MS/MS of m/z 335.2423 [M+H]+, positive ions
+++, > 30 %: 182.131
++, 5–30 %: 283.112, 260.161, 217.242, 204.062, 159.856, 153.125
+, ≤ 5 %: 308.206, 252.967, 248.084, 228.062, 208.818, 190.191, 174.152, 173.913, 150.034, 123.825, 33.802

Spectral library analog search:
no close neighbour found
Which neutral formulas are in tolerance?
C17H34O6 (-1.5 ppm), C13H31ClN8 (-3.0 ppm), C18H30N4O2 (-5.5 ppm), C15H31FN4O3 (-9.0 ppm); 13 CHNOPSFCl formulas within 10 ppm
Which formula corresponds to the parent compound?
C18H30N4O2
Elemental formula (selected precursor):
C18H31N4O2+
Substructures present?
tertiary amine; urea; piperazine
Common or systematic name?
N-(2,2-dimethylcyclohexyl)-4-[(3-methyl-1,2-oxazol-5-yl)methyl]piperazine-1-carboxamide
Assigned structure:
Cc1cc(CN2CCN(C(=O)NC3CCCCC3(C)C)CC2)on1
Instrument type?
Bruker timsTOF Pro 2
Energy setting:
20 eV
CCS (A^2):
269.0
